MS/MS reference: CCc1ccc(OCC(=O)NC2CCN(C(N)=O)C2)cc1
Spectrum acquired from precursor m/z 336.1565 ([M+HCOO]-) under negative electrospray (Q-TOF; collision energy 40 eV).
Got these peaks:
120.083 7 C8H10N-
121.066 100 C8H9O-
161.061 3 C10H9O2-
187.124 14 C12H15N2-
189.141 74 C12H17N2-
247.145 25 C14H19N2O2-
Ion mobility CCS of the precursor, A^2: 182.0
